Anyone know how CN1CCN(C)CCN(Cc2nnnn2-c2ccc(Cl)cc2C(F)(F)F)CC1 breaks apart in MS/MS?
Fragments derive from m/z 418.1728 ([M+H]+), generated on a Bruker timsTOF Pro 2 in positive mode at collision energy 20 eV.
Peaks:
strong (>30%): 170.1658 [C9H20N3+] 418.1736 [C17H24ClF3N7+]
medium (5-30%): 113.1078 127.1234 [C7H15N2+]
weak (<5%): 70.0653
Collision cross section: 189.7
